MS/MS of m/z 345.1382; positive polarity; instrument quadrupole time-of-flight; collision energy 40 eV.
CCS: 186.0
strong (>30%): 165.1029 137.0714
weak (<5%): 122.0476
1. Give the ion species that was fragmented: [M+H]+
2. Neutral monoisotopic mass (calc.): 344.1307
3. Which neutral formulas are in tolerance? C17H20N4O2S (+0.7 ppm), C12H24O11 (-2.7 ppm), C13H28O6S2 (-5.3 ppm), C24H21Cl (-6.6 ppm), C21H22ClFO (-9.9 ppm); 72 CHNOPSFCl formulas within 10 ppm
4. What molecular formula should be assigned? C17H20N4O2S
5. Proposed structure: n1c(C(C)C)cc(C(=O)Nc2nc3c(OC)cccc3s2)n1CC
6. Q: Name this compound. 1-ethyl-N-(4-methoxy-1,3-benzothiazol-2-yl)-3-(propan-2-yl)-1H-pyrazole-5-carboxamide
